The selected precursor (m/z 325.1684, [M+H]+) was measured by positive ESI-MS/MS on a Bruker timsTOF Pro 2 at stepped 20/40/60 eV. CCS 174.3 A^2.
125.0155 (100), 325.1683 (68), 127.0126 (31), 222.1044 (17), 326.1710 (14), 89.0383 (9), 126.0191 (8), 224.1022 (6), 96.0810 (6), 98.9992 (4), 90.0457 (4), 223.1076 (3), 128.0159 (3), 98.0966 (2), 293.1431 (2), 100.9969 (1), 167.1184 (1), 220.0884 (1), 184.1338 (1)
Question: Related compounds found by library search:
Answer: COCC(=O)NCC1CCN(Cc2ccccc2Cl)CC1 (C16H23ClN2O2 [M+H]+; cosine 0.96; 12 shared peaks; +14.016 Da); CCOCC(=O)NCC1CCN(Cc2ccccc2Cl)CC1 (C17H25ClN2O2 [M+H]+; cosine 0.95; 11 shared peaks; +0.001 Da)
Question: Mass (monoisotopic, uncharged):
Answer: 324.1605
Question: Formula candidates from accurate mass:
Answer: C12H22F2N4O4 (+0.7 ppm), C17H25ClN2O2 (+2.1 ppm), C18H20N4O2 (+7.7 ppm); 33 CHNOPSFCl formulas within 10 ppm
Question: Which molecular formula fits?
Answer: C17H25ClN2O2
Question: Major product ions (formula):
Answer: 222.1044 C13H17ClN+, 125.0155 C7H6Cl+, 96.0810 C6H10N+, 90.0457 C7H6+, 89.0383 C7H5+
Question: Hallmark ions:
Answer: 125.0155 = chlorobenzyl
Question: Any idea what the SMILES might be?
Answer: COCCC(=O)NCC1CCN(Cc2ccccc2Cl)CC1
